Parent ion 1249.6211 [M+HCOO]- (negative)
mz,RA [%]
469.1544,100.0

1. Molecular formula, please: C59H96O25
2. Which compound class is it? Prenol lipids / Terpene glycosides
3. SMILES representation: CC1OC(OC2C(CO)OC(OC(=O)C34CCC(C)(C)CC3C3=CCC5C6(C)CCC(OC7OCC(O)C(O)C7OC7OC(CO)C(O)C(O)C7OC7OC(C)C(O)C(O)C7O)C(C)(C)C6CCC5(C)C3(C)CC4)C(O)C2O)C(O)C(O)C1O
4. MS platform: Orbitrap ID-X
5. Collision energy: NCE 15%
